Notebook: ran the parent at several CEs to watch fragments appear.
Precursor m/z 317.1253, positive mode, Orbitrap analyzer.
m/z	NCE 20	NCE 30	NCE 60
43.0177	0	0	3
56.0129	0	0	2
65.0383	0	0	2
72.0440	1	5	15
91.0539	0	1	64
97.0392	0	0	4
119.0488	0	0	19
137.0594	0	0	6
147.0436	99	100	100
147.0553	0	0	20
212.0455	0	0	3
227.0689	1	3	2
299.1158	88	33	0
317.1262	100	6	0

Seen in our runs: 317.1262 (C15H17N4O4+) tops the low-energy scan, 147.0436 (C9H7O2+) tops the high-energy scan.
adduct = [M+H]+
fragments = 299.1158 C15H15N4O3+; 147.0436 C9H7O2+; 119.0488 C8H7O+; 91.0539 C7H7+
formula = C15H16N4O4
smiles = COc1nc(CNC(=O)c2ccc(C(C)=O)cc2)nc(OC)n1
